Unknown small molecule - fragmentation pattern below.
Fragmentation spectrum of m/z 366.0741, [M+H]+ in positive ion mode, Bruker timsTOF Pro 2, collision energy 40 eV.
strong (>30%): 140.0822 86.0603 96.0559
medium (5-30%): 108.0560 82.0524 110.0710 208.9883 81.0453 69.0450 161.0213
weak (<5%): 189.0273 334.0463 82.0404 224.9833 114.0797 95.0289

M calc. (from [M+H]+): 366.0741 - 1.0073 = 365.0668 Da
Taking C13H14F3N3O4S from the 134 candidates at 10 ppm (+3.0 ppm error, RDBE 7).
Major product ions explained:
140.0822 C6H10N3O+, loss of C7H5F3O3S
110.0710 C5H8N3+, loss of C8H7F3O4S
108.0560 C5H6N3+, loss of C8H9F3O4S
96.0559 C4H6N3+, loss of C9H9F3O4S
82.0524 C4H6N2+, loss of C9H9F3NO4S
Fragment-to-structure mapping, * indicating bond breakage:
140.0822 *Nc1cnn(CCOC)c1
110.0710 *CCn1cc(N*)cn1
108.0560 *CCn1cc(N*)cn1
96.0559 *Cn1cc(N*)cn1
Compound: COCCn1cc(NS(=O)(=O)c2ccc(OC(F)(F)F)cc2)cn1; Formula: C13H14F3N3O4S
